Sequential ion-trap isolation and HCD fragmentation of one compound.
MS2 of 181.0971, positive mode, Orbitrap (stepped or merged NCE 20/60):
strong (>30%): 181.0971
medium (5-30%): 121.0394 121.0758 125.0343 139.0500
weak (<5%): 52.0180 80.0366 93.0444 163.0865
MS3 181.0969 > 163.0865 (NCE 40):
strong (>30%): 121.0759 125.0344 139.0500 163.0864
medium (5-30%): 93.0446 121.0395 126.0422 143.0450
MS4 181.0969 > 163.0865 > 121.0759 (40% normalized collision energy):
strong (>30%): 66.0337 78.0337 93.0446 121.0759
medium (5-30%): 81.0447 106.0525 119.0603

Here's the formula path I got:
C9H13N2O2+ -(H2O)-> C9H11N2O+ -(C2H2O)-> C7H9N2+
ADDUCT: [M+H]+
FORMULA: C9H12N2O2
SMILES: CC1CCc2nc(C(=O)O)cn2C1
